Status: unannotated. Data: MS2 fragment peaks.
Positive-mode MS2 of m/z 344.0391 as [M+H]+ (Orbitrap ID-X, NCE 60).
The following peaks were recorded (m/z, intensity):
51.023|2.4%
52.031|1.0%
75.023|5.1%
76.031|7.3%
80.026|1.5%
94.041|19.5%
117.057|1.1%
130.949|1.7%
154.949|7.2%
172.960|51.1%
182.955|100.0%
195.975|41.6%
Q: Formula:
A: C16H14BrN3O
Q: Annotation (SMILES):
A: CC(=Nn1c(C)cc(C)c(C#N)c1=O)c1ccc(Br)cc1
